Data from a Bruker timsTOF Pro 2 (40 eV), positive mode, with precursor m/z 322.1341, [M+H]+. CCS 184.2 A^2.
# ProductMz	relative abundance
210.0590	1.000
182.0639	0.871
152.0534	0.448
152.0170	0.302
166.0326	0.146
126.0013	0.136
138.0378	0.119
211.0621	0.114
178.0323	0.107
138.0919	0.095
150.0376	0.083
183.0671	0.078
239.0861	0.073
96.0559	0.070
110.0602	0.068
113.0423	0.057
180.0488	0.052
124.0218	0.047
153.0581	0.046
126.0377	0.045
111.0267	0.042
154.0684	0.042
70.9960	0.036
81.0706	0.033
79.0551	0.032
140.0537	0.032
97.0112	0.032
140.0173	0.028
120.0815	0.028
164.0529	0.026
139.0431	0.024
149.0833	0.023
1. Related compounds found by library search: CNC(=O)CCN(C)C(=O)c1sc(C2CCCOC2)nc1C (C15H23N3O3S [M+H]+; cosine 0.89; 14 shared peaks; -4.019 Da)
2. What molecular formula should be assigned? C14H19N5O2S
3. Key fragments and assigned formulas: 210.0590 C10H12NO2S+, 182.0639 C9H12NOS+, 178.0323 C9H8NOS+, 166.0326 C8H8NOS+, 152.0534 C8H10NS+, 152.0170 C7H6NOS+, 138.0378 C7H8NS+, 126.0013 C5H4NOS+
4. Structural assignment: c1nnc(CNC(=O)c2sc(C3CCCOC3)nc2C)n1C
